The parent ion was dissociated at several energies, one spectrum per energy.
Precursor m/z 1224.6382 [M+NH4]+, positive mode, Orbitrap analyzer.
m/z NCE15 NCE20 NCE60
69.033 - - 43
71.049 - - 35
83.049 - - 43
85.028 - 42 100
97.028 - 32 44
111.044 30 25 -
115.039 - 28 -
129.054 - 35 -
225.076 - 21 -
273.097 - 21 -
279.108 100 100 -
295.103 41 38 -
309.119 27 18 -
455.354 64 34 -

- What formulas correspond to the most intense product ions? 455.354 C30H47O3+; 129.054 C6H9O3+; 115.039 C5H7O3+; 111.044 C6H7O2+; 97.028 C5H5O2+; 85.028 C4H5O2+; 83.049 C5H7O+; 71.049 C4H7O+
- Anyone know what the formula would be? C58H94O26
- NP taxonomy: Terpenoids / Triterpenoids
- Write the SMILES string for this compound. OC1C(O)C(CO)OC(OCC2OC(OC3C(O)COC(OC4CCC5(C)C(CCC6(C)C5CCC5C7C(C)(O)CC(C=C(C)C)OC78CC56CO8)C4(C)C)C3OC3OC(C)C(O)C(O)C3O)C(OC3OCC(O)C(O)C3O)C(O)C2O)C1O
- Best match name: Jujuboside A
- Dominant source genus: Ziziphus
